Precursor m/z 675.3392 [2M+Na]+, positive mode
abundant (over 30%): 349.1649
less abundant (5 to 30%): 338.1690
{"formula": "C18H22N4O2", "precursor_ion": "C36H44N8NaO4+", "instrument": "Bruker timsTOF Pro 2", "collision_energy": "40 eV", "ccs": "261.8"}
